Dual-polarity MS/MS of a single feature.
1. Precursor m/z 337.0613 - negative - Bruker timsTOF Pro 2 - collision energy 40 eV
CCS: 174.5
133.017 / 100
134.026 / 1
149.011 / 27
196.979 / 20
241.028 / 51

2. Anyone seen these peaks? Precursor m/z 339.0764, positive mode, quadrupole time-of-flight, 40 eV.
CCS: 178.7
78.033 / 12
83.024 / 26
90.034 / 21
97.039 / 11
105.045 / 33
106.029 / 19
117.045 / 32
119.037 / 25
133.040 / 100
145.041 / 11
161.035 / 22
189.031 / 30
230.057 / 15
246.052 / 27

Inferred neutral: 338.0686 from 337.0613 as [M-H]-, 338.0691 from 339.0764 as [M+H]+
1. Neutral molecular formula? C13H14N4O5S
2. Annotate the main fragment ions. from the [M-H]- precursor, 241.028 C9H9N2O4S-
3. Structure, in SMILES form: Cc1noc(Cn2c(=O)oc3cc(S(=O)(=O)N(C)C)ccc32)n1
